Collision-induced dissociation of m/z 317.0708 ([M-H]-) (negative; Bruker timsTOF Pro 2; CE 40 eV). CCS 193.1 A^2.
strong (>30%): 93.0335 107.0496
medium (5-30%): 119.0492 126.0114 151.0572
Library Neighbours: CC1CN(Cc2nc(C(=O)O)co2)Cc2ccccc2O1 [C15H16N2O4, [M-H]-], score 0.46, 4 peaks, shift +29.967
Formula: C16H15ClN2O3
Smiles: O=C(O)c1cccc2c1OCCN(Cc1cncc(Cl)c1)C2
